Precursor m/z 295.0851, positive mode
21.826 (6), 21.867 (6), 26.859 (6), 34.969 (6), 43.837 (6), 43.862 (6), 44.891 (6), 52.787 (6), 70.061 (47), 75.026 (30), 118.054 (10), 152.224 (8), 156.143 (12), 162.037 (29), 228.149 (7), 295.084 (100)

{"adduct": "[M+H]+", "formula": "C12H14N4O3S", "precursor_ion": "C12H15N4O3S+", "fragments": "162.037 C9H8NS+, 118.054 C7H6N2+", "smiles": "Nc1nnc(-c2cccc(S(=O)(=O)N3CCCC3)c2)o1", "instrument": "Bruker timsTOF Pro 2", "collision_energy": "stepped 20/40/60 eV", "ccs": "190.4"}
